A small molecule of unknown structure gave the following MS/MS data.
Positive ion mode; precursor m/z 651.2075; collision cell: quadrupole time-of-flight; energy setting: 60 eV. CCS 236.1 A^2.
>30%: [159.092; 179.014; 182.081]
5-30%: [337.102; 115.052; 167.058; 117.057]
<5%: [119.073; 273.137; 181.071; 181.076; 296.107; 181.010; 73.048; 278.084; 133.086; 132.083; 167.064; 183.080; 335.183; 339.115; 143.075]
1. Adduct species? [2M+Na]+
2. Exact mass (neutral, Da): 314.1089
3. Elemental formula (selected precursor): C34H36N4NaO4S2+
4. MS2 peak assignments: 179.014 C7H8NaO2S+, 167.058 C9H8N2Na+, 159.092 C10H11N2+
5. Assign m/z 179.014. C7H8NaO2S+
6. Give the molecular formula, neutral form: C17H18N2O2S
7. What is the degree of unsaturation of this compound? 10
8. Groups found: aniline nitrogen; sulfonamide; benzene ring; indole
9. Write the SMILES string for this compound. CCN(c1ccc2[nH]ccc2c1)S(=O)(=O)Cc1ccccc1
